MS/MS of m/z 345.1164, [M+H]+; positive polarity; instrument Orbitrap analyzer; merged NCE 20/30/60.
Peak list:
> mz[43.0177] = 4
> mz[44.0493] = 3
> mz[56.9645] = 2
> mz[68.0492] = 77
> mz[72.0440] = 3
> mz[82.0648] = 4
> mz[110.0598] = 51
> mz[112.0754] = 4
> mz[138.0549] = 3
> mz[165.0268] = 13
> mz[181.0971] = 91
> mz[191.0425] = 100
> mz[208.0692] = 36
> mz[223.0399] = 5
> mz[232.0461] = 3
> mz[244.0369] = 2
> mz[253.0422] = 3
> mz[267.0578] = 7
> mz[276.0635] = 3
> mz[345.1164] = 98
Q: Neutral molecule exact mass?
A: 344.1096
Q: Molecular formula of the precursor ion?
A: C14H16F3N4O3+
Q: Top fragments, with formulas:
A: 208.0692 C7H9F3N3O+, 191.0425 C7H6F3N2O+, 181.0971 C9H13N2O2+, 110.0598 C6H8NO+, 68.0492 C4H6N+
Q: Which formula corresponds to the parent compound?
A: C14H15F3N4O3
Q: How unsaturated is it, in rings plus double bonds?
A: 8
Q: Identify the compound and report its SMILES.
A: Cc1noc(C)c1CC(=O)NCCn1nc(C(F)(F)F)ccc1=O
